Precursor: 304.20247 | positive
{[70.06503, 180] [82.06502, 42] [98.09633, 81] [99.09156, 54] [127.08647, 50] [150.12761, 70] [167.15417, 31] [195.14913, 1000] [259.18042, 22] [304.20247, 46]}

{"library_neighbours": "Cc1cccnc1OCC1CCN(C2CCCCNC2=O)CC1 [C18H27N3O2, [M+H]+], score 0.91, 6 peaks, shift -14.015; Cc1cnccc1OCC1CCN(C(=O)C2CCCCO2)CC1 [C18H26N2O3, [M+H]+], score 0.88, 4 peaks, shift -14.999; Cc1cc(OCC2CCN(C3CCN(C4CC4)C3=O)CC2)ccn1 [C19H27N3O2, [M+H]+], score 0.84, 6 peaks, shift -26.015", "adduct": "[M+H]+", "candidate_formulas": "C10H25N9S (-0.6 ppm), C17H25N3O2 (+1.7 ppm), C14H26FN3O3 (-2.1 ppm), C15H30NO3P (-3.7 ppm), C16H30ClNO2 (-4.3 ppm); 6 CHNOPSFCl formulas within 5 ppm", "formula": "C17H25N3O2", "fragments": "195.14913 C11H19N2O+, 98.09633 C6H12N+, 70.06503 C4H8N+", "smiles": "c1(C)cnccc1OCC1CCN(C2CCCNC2=O)CC1", "instrument": "Orbitrap ID-X", "collision_energy": "stepped or merged NCE 15/20/60"}
